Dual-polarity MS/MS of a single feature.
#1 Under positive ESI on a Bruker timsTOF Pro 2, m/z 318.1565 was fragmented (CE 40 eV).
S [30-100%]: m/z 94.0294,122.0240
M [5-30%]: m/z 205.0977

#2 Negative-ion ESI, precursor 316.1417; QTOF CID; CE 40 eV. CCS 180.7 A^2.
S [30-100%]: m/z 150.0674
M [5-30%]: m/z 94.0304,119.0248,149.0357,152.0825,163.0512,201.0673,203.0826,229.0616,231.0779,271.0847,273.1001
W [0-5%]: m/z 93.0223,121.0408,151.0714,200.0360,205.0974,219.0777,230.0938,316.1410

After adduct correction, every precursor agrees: 317.1492 from 318.1565 as [M+H]+, 317.1490 from 316.1417 as [M-H]-.
1. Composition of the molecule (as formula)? C15H19N5O3
2. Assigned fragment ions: from the [M-H]- precursor, 273.1001 C13H13N4O3-; 203.0826 C11H11N2O2-; 163.0512 C8H7N2O2-; 150.0674 C7H8N3O-; 119.0248 C6H3N2O-
3. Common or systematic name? 5-{3-[3-(dimethylamino)-1,2,4-oxadiazol-5-yl]piperidine-1-carbonyl}pyridin-3-ol
4. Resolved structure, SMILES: CN(C)c1noc(C2CCCN(C(=O)c3cncc(O)c3)C2)n1
